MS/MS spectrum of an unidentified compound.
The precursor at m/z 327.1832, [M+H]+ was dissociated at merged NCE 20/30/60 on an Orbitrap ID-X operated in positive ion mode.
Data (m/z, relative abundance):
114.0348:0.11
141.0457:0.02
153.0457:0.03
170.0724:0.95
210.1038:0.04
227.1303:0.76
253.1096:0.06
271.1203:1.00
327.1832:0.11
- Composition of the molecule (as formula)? C15H23FN4O3
- Anyone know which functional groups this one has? carbamate; pyrimidine; aryl fluoride
- Propose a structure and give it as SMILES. C1C(CN(C)c2nc(C)c(F)c(=O)[nH]2)CN1C(=O)OC(C)(C)C
